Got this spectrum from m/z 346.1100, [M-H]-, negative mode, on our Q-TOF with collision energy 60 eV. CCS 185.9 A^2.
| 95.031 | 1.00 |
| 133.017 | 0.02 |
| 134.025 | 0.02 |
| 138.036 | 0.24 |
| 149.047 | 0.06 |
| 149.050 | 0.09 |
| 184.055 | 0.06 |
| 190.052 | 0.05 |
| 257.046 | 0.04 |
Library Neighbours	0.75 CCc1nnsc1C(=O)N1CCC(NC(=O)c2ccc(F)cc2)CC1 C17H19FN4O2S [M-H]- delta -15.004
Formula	C18H18FNO5
Fragments	138.036 C7H5FNO-, 95.031 C6H4F-
Groups	carboxylic acid, amide, methoxy, benzene ring, aryl fluoride
Smiles	COc1ccc(C(CC(=O)O)NC(=O)c2cccc(F)c2)cc1OC
